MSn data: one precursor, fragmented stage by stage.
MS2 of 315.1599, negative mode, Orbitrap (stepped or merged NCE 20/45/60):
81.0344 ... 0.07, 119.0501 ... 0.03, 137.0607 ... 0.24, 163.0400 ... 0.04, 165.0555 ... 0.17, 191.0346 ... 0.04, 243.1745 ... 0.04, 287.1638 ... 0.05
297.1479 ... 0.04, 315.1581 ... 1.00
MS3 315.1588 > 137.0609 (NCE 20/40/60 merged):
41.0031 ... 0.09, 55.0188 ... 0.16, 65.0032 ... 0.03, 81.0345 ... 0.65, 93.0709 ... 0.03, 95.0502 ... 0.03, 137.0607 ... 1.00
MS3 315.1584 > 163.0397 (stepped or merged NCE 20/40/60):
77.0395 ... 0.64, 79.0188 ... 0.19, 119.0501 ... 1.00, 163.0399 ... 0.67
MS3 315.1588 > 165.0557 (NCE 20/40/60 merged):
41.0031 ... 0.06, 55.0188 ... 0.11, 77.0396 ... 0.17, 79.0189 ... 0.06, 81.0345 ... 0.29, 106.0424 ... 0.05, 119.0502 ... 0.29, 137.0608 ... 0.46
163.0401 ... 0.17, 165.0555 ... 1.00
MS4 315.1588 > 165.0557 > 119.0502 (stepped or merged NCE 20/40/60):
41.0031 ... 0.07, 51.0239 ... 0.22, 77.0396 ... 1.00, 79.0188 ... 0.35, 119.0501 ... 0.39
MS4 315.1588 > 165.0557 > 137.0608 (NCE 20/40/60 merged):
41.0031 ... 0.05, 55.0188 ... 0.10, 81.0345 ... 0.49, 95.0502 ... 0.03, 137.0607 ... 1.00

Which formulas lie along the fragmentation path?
C19H23O4- -(C11H14O2)-> C8H9O2-
C19H23O4- -(C10H16O)-> C9H7O3-
C19H23O4- -(C10H14O)-> C9H9O3- -(CH2O2)-> C8H7O-
C19H23O4- -(C10H14O)-> C9H9O3- -(CO)-> C8H9O2-
What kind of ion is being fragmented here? [M-H]-
What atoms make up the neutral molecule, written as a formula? C19H24O4
Enter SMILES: CCC(C)C=C(C)C=CC(=O)Cc1cc(O)c(C)c(O)c1C=O
Known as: 6-[(3E,5E,7S)-5,7-dimethyl-2-oxonona-3,5-dienyl]-2,4-dihydroxy-3-methylbenzaldehyde
Organisms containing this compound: Penicillium sclerotiorum, Aspergillus nidulans
